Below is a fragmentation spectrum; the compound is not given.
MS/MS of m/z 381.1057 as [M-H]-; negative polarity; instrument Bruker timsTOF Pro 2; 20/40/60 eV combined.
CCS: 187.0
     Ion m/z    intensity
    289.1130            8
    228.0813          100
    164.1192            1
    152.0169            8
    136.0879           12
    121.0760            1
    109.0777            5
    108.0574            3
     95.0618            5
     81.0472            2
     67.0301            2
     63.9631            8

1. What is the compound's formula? C16H22N4O3S2
2. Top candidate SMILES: CCn1cc(C2CS(=O)(=O)CCN2C(=O)NCCc2ccsc2)cn1
3. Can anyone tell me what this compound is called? 3-(1-ethyl-1H-pyrazol-4-yl)-1,1-dioxo-N-[2-(thiophen-3-yl)ethyl]-1lambda6-thiomorpholine-4-carboxamide
